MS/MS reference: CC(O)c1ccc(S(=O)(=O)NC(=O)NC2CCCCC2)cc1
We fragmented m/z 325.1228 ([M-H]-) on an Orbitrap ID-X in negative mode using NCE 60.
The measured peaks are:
strong (>30%): 118.066 200.038
medium (5-30%): 79.981
weak (<5%): 78.973
